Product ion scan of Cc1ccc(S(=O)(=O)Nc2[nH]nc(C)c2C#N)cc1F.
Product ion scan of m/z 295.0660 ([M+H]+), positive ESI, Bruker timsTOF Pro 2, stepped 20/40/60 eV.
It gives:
295.0668:704[C12H12FN4O2S+] 229.0889:487 188.0624:291 173.0075:225[C7H6FO2S+] 122.0591:241 121.0518:318 109.0458:999[C7H6F+] 83.0296:293
